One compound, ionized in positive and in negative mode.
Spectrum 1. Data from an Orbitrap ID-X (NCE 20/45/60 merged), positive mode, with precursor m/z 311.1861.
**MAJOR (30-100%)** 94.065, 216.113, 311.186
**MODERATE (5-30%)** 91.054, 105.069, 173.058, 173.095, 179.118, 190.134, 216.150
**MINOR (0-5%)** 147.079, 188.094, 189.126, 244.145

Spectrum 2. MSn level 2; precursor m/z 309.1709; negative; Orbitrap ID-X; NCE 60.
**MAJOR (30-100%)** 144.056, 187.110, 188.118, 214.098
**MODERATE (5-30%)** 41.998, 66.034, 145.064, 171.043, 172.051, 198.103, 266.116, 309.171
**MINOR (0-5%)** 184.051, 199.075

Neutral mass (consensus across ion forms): 310.1788 from 311.1861 as [M+H]+; 310.1782 from 309.1709 as [M-H]-
1. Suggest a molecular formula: C18H22N4O
2. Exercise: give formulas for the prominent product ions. from the [M+H]+ precursor, 216.150 C13H18N3+, 216.113 C12H14N3O+, 190.134 C11H16N3+, 173.058 C9H7N3O+, 94.065 C6H8N+
3. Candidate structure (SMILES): CC(C)Cc1nc2ccc(NC(=O)C(C)n3cccc3)cc2[nH]1
